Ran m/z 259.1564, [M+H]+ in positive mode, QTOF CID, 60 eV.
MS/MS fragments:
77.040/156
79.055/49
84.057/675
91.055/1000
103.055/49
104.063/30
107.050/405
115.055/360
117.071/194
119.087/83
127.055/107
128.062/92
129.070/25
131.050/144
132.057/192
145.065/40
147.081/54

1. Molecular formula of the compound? C14H18N4O
2. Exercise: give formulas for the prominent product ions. 107.050 C7H7O+; 91.055 C7H7+; 84.057 C3H6N3+
3. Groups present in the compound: secondary amine, benzene ring
4. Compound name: [(3,4-dihydro-2H-1-benzopyran-4-yl)methyl][(1-methyl-1H-1,2,3-triazol-5-yl)methyl]amine
5. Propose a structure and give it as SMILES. Cn1nncc1CNCC1CCOc2ccccc21
